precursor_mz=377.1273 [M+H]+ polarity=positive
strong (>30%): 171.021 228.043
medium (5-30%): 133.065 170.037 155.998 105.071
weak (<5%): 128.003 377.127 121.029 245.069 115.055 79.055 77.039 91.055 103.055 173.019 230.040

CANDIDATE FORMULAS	C10H23ClFN6O4P (+2.5 ppm), C19H21ClN2O4 (+2.8 ppm), C17H18ClFN6O (-3.8 ppm), C15H22F5O3P (-7.0 ppm); 129 CHNOPSFCl formulas within 10 ppm
FORMULA	C19H21ClN2O4
RDBE	10
SMILES	COc1cc(CNC2c3ccccc3CC2O)cc(Cl)c1OCC(N)=O
NAME	2-[2-chloro-4-({[(1R,2S)-2-hydroxy-2,3-dihydro-1H-inden-1-yl]amino}methyl)-6-methoxyphenoxy]acetamide
INSTRUMENT	Bruker timsTOF Pro 2
COLLISION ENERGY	20/40/60 eV combined
CCS	184.4
